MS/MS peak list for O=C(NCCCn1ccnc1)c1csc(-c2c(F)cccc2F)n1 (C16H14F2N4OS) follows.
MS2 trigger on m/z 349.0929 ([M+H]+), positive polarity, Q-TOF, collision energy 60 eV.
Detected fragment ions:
# over 30%
196.004 223.999
# 5 to 30%
140.031 152.031 223.015
# up to 5%
83.990 84.974 159.036 164.032 168.992 203.008 242.010
CCS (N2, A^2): 183.5
